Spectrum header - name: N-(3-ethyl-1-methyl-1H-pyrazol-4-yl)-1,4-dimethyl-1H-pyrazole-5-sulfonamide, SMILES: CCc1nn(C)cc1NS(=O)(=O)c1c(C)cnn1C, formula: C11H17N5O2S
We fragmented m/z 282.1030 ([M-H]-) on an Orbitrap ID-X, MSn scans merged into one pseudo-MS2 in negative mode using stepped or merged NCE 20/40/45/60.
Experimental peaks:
m/z (Th) | Abund | Ion
282.103 | 100 | C11H16N5O2S-
95.061 | 44 | C5H7N2-
159.024 | 36 | C5H7N2O2S-
68.050 | 30 | 
63.962 | 20 | O2S-
53.027 | 4 | 
52.019 | 2 | 
139.051 | 2 | 
